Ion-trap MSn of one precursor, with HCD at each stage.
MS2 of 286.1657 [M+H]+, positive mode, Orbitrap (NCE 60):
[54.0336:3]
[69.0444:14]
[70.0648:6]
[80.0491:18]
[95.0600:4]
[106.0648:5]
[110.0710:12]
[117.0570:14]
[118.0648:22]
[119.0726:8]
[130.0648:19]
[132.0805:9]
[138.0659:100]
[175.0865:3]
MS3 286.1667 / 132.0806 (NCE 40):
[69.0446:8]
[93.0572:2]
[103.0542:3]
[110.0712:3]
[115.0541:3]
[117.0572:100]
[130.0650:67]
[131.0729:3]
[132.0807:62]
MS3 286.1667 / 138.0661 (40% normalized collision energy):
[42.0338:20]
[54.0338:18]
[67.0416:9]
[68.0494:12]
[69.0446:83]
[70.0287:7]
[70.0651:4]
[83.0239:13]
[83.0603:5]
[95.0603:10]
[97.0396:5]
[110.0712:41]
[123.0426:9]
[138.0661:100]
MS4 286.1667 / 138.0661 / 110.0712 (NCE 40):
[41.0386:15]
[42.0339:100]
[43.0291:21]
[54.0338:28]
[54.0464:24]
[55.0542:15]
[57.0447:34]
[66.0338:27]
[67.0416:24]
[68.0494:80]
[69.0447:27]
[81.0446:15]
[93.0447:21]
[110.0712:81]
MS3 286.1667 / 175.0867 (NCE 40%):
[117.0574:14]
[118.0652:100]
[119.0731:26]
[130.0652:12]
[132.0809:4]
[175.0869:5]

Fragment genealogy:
C15H20N5O+, minus C6H10N4O gives C9H10N+
C15H20N5O+, minus C9H12N2 gives C6H8N3O+, minus CO gives C5H8N3+
C15H20N5O+, minus C5H9N3 gives C10H11N2O+
{"formula": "C15H19N5O", "smiles": "Cc1cc(NC(=O)N2CCCC2c2cccnc2)n(C)n1"}
